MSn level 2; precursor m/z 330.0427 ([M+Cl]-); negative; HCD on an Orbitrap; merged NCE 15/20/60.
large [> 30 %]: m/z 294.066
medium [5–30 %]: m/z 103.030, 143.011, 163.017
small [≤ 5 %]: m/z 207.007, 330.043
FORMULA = C14H9F4N3
FRAGMENTS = 294.066 C14H8F4N3-; 163.017 C7H3F4-; 143.011 C7H2F3-; 103.030 C6H3N2-
NAME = 5-({[3-fluoro-5-(trifluoromethyl)phenyl]methyl}amino)pyridine-2-carbonitrile
SMILES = N#Cc1ccc(NCc2cc(F)cc(C(F)(F)F)c2)cn1
